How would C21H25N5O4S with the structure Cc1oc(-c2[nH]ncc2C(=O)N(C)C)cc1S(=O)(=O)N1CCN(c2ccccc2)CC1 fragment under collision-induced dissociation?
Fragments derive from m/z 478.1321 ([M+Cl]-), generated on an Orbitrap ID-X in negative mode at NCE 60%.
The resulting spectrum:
63.9618: 17 | 64.9696: 100 | 172.0269: 21 | 174.0664: 38 | 188.0819: 20 | 216.0768: 36 | 217.0844: 17 | 225.0692: 47.
